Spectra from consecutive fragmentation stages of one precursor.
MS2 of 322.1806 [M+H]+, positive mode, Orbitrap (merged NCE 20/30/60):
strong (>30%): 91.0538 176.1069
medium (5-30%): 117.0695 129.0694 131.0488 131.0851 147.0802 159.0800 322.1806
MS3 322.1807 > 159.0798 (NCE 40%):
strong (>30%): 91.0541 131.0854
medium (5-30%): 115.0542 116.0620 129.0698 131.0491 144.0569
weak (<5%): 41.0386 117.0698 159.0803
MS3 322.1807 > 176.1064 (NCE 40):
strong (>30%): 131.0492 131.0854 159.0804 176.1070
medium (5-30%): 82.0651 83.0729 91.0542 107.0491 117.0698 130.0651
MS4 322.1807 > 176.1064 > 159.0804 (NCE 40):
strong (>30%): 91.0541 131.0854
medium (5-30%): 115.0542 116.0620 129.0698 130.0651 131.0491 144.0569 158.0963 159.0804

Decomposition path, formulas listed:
C21H24NO2+ -(C10H13NO)-> C11H11O+
C21H24NO2+ -(C10H10O)-> C11H14NO+ -(H3N)-> C11H11O+
Q: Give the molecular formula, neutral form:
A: C21H23NO2
Q: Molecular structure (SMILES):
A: O=C(CCCc1ccccc1)NCCCc1cc2ccccc2o1
